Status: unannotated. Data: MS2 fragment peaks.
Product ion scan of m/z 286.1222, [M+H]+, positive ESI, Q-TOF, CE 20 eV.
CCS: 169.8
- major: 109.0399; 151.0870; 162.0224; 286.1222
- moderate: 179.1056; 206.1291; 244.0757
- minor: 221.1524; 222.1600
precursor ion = C12H20N3O3S+
fragments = 244.0757 C9H14N3O3S+, 206.1291 C11H16N3O+, 162.0224 C5H8NO3S+, 151.0870 C8H11N2O+, 109.0399 C5H5N2O+
neutral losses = C3H6 (propene) to 244.0757
formula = C12H19N3O3S
rdbe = 5
smiles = Cc1c(C(=O)N(C)C2CS(=O)(=O)C2)cnn1C(C)C
